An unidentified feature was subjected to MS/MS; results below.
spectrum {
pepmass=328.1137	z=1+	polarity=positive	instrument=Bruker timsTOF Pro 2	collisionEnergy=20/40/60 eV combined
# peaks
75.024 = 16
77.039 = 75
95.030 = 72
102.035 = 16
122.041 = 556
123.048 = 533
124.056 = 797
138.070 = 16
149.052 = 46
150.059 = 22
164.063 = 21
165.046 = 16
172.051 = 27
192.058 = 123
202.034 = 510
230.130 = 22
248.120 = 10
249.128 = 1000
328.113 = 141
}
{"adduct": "[M+H]+", "formula": "C14H18FN3O3S", "smiles": "CC(C)(C)c1nc(CN(c2ccccc2F)S(C)(=O)=O)no1"}
